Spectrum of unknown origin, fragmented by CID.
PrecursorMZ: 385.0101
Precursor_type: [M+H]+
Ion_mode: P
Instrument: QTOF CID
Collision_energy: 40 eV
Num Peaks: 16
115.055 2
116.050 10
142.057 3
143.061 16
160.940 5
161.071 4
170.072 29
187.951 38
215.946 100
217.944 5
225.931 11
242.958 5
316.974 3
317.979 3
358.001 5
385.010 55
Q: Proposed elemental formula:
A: C17H10BrFN4O
Q: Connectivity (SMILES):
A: Fc1cc2ncnc(Oc3ccc(-n4cccn4)cc3)c2cc1Br
Q: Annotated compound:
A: 6-bromo-7-fluoro-4-[4-(1H-pyrazol-1-yl)phenoxy]quinazoline
